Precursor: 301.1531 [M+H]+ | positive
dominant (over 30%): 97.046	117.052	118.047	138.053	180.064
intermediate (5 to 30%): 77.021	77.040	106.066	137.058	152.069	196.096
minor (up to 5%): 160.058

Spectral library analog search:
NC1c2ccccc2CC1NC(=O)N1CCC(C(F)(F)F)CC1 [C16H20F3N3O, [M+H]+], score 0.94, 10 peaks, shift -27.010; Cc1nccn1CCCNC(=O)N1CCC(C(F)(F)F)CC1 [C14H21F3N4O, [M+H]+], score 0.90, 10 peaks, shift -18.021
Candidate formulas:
C10H25FN4OS2 (+1.5 ppm), C10H25N2O6P (+2.7 ppm), C15H19F3N2O (+2.9 ppm), C9H22ClFN6O2 (-6.2 ppm), C18H18F2N2 (+6.7 ppm); 30 CHNOPSFCl formulas within 10 ppm
Suggest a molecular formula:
C15H19F3N2O
Q: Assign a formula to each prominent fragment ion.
180.064 C7H9F3NO+; 118.047 C5H6F2N+; 117.052 C6H7F2+
Can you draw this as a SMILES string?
NC(CC(=O)N1CCC(C(F)(F)F)CC1)c1ccccc1
Which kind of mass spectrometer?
Bruker timsTOF Pro 2
CE:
40 eV
CCS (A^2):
171.0
